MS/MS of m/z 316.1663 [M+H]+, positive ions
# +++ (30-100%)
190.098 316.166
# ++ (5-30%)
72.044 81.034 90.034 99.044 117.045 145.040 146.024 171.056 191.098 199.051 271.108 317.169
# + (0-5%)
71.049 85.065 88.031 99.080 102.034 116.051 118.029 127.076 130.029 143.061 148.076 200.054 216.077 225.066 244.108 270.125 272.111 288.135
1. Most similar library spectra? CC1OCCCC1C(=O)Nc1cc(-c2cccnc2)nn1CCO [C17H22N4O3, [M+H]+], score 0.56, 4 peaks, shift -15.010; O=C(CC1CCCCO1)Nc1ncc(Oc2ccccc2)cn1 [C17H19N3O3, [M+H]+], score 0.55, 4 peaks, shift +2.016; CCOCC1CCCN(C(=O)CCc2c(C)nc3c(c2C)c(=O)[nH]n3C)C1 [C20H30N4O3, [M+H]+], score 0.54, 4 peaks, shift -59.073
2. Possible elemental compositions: C10H21N9OS (+0.1 ppm), C17H21N3O3 (+2.3 ppm), C11H23F2N3O5 (-4.9 ppm), C12H19F2N7O (-9.2 ppm); 34 CHNOPSFCl formulas within 10 ppm
3. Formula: C17H21N3O3
4. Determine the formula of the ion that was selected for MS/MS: C17H22N3O3+
5. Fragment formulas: 271.108 C15H15N2O3+, 199.051 C11H7N2O2+, 190.098 C10H12N3O+, 171.056 C10H7N2O+, 145.040 C8H5N2O+, 117.045 C7H5N2+, 81.034 C5H5O+, 72.044 C3H6NO+
6. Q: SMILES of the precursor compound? CCOC1CC(c2nc(-c3cccc(C(=O)N(C)C)c3)no2)C1
7. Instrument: Bruker timsTOF Pro 2
8. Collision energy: stepped 20/40/60 eV
9. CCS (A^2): 187.6
